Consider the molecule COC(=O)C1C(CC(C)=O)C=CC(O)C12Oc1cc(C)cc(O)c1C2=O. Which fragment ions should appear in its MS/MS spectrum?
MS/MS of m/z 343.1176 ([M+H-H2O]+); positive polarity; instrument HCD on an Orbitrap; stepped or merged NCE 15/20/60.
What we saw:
strong (>30%): 219.0655 [C12H11O4+] 283.0968 [C17H15O4+]
medium (5-30%): 43.0178 [C2H3O+] 151.0389 [C8H7O3+] 159.0440 [C10H7O2+] 197.0598 [C13H9O2+] 226.0627 [C14H10O3+] 240.0782 [C15H12O3+] 241.0861 [C15H13O3+] 253.0497 [C15H9O4+] 265.0859 [C17H13O3+] 285.0761 [C16H13O5+] 343.1180 [C19H19O6+]
weak (<5%): 225.0550 [C14H9O3+] 250.0624 [C16H10O3+] 325.1072 [C19H17O5+]
